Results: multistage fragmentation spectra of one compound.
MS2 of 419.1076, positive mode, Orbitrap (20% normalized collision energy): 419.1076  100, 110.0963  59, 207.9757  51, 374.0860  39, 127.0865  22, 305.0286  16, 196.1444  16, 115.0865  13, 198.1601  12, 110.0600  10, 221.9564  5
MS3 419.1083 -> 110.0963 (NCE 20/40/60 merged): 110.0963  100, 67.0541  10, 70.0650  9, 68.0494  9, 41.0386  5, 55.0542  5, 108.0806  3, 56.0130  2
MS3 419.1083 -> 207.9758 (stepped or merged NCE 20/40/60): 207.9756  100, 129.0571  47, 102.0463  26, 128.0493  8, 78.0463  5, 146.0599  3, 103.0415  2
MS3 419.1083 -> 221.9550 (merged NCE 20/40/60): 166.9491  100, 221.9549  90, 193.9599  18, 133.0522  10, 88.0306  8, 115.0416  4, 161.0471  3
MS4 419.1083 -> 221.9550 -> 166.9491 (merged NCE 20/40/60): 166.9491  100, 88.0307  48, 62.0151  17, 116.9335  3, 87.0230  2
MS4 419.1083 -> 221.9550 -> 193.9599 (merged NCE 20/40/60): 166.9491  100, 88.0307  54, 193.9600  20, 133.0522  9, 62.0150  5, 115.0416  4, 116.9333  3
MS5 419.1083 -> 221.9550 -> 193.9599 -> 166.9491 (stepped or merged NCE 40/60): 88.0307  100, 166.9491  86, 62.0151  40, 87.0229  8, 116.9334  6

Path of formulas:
C19H24BrN4O2+ -(C12H12BrN3O2)-> C7H12N+
C19H24BrN4O2+ -(C10H19N3O)-> C9H5BrNO+ -(C2HNO)-> C7H4Br+
C19H24BrN4O2+ -(C10H19N3O)-> C9H5BrNO+ -(CO)-> C8H5BrN+ -(CHN)-> C7H4Br+
ADDUCT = [M+H]+
FORMULA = C19H23BrN4O2
SMILES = NC(=O)C1CCCN1C1CCN(C(=O)c2cc3c(Br)cccc3[nH]2)CC1
